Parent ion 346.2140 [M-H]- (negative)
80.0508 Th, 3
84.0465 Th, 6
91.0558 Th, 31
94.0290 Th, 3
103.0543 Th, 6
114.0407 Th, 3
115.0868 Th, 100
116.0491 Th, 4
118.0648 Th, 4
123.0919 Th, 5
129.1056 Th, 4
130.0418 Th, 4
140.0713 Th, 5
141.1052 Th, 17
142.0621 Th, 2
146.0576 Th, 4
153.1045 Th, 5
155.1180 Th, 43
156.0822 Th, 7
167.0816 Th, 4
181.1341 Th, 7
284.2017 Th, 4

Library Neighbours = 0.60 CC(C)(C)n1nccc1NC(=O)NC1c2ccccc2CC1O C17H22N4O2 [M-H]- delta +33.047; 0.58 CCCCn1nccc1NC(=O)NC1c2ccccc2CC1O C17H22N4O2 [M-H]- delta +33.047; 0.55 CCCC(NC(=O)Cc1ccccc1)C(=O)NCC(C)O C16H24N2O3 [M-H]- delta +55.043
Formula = C19H29N3O3
Smiles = CC(=O)NC(C(=O)NCC1CC(O)CN1Cc1ccccc1)C(C)C
Instrument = Bruker timsTOF Pro 2
Collision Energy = 60 eV
Ccs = 186.2
